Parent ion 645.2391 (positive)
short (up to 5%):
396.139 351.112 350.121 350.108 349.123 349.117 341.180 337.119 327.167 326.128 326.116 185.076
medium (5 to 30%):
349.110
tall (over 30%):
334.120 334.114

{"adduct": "[2M+Na]+", "formula": "C15H16F3N3O", "precursor_ion": "C30H32F6N6NaO2+", "smiles": "N#Cc1ccc(C(F)(F)F)c(NCCCN2CCCC2=O)c1", "name": "3-{[3-(2-oxopyrrolidin-1-yl)propyl]amino}-4-(trifluoromethyl)benzonitrile", "instrument": "Bruker timsTOF Pro 2", "collision_energy": "20 eV", "ccs": "247.1"}
